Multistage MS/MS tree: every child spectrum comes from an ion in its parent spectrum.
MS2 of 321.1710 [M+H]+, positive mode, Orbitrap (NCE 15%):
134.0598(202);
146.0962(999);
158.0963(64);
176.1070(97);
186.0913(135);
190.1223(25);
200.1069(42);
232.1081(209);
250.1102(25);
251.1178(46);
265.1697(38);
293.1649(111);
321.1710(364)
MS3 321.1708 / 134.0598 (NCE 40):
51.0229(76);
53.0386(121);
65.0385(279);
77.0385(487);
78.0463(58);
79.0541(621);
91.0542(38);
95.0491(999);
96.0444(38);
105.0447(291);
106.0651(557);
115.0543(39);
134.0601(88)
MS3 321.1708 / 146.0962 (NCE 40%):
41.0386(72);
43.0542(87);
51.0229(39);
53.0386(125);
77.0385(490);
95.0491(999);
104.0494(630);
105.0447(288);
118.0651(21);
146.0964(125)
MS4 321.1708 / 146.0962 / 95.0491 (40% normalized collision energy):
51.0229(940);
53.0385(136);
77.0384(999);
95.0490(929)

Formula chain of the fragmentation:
C19H21N4O+, minus C11H13N3 gives C8H8NO+
FORMULA: C19H20N4O
SMILES: c1ccc(N(C)C(=O)c2nnn(-c3ccccc3)c2CCC)cc1
